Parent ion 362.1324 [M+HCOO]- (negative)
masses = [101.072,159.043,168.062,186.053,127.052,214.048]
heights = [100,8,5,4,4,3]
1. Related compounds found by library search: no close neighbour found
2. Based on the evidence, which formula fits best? C14H18F3N3O2
3. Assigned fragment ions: 186.053 C9H7F3N-; 168.062 C9H8F2N-; 159.043 C8H6F3-; 101.072 C4H9N2O-
4. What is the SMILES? CC(=O)NCCNC(=O)NCc1ccc(C(F)(F)F)cc1C
5. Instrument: Bruker timsTOF Pro 2
6. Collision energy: 40 eV
7. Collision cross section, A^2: 184.0
